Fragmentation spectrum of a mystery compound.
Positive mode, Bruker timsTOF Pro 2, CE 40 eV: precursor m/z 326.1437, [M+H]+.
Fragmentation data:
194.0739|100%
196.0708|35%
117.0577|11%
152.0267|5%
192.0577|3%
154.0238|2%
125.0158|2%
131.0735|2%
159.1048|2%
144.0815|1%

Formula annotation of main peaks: 192.0577 C11H11ClN+, 152.0267 C8H7ClN+, 117.0577 C8H7N+. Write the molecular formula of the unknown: C16H21ClFN3O. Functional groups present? amide, tertiary amine, aniline nitrogen, benzene ring, pyrrolidine, aryl chloride. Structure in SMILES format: NC(=O)C1CC(F)CN1Cc1c(Cl)cccc1N1CCCC1.
